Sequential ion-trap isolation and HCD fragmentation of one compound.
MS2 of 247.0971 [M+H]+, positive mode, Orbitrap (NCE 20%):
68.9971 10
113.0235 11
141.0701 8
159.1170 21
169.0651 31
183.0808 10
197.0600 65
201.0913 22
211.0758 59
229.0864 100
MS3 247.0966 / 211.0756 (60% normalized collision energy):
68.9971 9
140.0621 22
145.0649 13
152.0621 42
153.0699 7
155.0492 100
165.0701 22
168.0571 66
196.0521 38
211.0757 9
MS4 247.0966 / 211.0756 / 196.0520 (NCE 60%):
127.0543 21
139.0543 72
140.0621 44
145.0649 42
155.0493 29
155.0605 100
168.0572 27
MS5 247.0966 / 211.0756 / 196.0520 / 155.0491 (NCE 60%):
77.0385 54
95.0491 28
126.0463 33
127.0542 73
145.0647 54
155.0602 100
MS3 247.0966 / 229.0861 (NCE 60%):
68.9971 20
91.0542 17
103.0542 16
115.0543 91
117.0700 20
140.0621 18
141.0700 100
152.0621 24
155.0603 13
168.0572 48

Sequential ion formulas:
C14H15O4+, minus H4O2 gives C14H11O2+, minus CH3 gives C13H8O2+, minus C2HO gives C11H7O+
C14H15O4+, minus H2O gives C14H13O3+
1. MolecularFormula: C14H14O4
2. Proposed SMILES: COC1=CC(=O)OC(C=Cc2ccccc2)C1O
3. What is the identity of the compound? (2S,3S)-3-hydroxy-4-methoxy-2-[(E)-2-phenylethenyl]-2,3-dihydropyran-6-one
